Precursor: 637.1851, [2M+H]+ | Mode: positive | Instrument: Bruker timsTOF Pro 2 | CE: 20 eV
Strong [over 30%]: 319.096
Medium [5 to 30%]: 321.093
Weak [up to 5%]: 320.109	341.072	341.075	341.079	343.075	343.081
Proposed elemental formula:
C15H15ClN4O2
